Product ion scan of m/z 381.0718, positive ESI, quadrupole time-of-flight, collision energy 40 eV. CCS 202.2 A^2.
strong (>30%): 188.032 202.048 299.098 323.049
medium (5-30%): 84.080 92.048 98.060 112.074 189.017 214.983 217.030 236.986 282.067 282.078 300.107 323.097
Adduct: [M+H]+
Formula: C14H15F3N2O5S
Precursor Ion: C14H16F3N2O5S+
Smiles: CC1(CNS(=O)(=O)c2ccc(C(=O)O)c(C(F)(F)F)c2)CCC(=O)N1
